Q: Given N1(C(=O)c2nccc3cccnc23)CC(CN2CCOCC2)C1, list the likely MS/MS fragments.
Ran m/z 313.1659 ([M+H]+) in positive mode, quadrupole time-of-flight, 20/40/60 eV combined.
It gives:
100.0761: 100.0 [C5H10NO+]
313.1664: 26.1 [C17H21N4O2+]
129.0451: 15.2 [C8H5N2+]
228.1138: 14.0 [C13H14N3O+]
156.0559: 5.0 [C9H6N3+]
70.0656: 5.0 [C4H8N+]
157.0400: 4.3 [C9H5N2O+]
172.0875: 3.3 [C10H10N3+]
